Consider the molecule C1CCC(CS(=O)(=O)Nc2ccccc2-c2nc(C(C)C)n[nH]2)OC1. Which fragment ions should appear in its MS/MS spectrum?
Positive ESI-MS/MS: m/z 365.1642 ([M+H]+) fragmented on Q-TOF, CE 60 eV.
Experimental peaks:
69.045, 6
77.039, 3
79.054, 2
81.070, 2
83.061, 2
85.076, 3
104.050, 39
106.065, 3
117.058, 2
118.053, 4
119.060, 6
131.061, 6
132.079, 7
133.064, 7
134.072, 4
159.092, 14
174.090, 3
187.098, 100
201.114, 21
202.122, 72
